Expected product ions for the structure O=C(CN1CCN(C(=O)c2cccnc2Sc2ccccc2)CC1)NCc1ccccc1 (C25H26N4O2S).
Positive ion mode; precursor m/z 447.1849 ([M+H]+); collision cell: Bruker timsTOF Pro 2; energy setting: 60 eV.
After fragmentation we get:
minor (<5%)	185.030 [C11H7NS+] / 187.022
intermediate (5-30%)	115.055 / 182.061
dominant (>30%)	186.038 [C11H8NS+] / 214.033 [C12H8NOS+]
